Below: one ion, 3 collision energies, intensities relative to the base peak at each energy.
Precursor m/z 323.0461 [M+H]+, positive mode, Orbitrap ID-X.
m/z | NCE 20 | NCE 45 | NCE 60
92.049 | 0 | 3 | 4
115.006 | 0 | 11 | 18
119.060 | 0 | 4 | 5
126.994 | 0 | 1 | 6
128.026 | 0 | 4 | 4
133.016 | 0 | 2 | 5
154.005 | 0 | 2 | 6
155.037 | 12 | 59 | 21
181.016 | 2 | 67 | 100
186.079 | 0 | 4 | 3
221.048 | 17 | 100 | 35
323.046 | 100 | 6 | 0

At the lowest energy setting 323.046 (C14H13Cl2N4O+) is the base peak; at the highest, 181.016 (C8H6ClN2O+) is.
Assigned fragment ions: 221.048 C11H10ClN2O+, 181.016 C8H6ClN2O+, 155.037 C7H8ClN2+, 115.006 C4H4ClN2+. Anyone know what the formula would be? C14H12Cl2N4O. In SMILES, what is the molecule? Clc1ccc2oc(N3CC(Cn4cc(Cl)cn4)C3)nc2c1. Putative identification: 5-chloro-2-{3-[(4-chloro-1H-pyrazol-1-yl)methyl]azetidin-1-yl}-1,3-benzoxazole.
